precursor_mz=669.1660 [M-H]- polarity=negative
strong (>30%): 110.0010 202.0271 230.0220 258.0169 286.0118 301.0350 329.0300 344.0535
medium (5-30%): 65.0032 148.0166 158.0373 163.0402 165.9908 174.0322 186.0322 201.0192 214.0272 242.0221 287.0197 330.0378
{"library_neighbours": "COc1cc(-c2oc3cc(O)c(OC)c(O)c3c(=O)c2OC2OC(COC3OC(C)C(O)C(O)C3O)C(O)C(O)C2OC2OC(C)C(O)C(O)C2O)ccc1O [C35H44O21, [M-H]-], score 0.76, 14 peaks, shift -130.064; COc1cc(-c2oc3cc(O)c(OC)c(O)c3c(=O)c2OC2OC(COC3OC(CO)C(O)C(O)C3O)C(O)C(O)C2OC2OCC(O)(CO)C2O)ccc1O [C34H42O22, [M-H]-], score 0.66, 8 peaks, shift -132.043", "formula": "C29H34O18", "fragments": "344.0535 C17H12O8-; 329.0300 C16H9O8-; 301.0350 C15H9O7-; 286.0118 C14H6O7-; 258.0169 C13H6O6-", "np_class": "Shikimates and Phenylpropanoids > Flavonoids", "smiles": "COc1cc(-c2oc3c(OC)c(O)cc(O)c3c(=O)c2OC2OC(CO)C(O)C(O)C2OC2OC(CO)C(O)C(O)C2O)ccc1O", "name": "Limocitrin 3-O-sophoroside", "reported_from": "Paeonia tenuifolia", "instrument": "Orbitrap ID-X, MSn scans merged into one pseudo-MS2", "collision_energy": "NCE 20/40/45/60 merged"}
